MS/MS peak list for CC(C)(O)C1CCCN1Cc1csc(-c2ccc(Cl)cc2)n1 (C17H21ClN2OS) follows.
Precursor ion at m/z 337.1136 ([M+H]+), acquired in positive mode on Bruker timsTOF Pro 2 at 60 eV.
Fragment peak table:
big peaks, 30-100%: 138.0115 70.9959
mid-size peaks, 5-30%: 96.0817 207.9990 110.0970 180.9873 111.0007
small peaks, 0-5%: 112.1128 146.0199 97.0893 145.0116 84.0814
